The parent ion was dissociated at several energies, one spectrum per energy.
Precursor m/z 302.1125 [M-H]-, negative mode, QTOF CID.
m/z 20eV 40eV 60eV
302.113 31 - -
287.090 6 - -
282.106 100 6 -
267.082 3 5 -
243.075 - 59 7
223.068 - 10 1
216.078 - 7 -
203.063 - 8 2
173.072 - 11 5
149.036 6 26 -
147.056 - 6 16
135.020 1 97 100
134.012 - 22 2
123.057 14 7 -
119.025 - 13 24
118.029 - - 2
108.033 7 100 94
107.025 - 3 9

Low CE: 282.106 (C13H14F2N3O2-) most intense. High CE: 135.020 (C6H3N2O2-) most intense.
1. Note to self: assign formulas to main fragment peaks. 282.106 C13H14F2N3O2-; 243.075 C11H10F3N2O-; 173.072 C10H9N2O-; 149.036 C7H5N2O2-; 147.056 C8H7N2O-; 135.020 C6H3N2O2-; 134.012 C6H2N2O2-; 123.057 C6H7N2O-
2. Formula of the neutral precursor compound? C13H16F3N3O2
3. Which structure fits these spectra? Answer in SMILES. COc1ccc(NC(=O)N2CCCC(C(F)(F)F)C2)cn1
4. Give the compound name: N-(6-methoxypyridin-3-yl)-3-(trifluoromethyl)piperidine-1-carboxamide
